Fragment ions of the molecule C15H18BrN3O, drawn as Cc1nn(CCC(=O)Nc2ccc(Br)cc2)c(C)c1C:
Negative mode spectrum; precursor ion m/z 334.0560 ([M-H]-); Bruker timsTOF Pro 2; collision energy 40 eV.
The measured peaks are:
STRONG: 109.077 [C6H9N2-]
MEDIUM: 223.971 [C9H7BrNO-]
CCS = 178.1
